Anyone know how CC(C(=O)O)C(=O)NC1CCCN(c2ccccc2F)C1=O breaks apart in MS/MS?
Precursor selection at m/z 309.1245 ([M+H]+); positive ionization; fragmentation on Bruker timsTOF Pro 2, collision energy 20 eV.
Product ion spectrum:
291.1148 999
235.0885 990
209.1093 933
309.1249 402
164.0876 335
247.1247 92
273.1043 89
124.0564 54
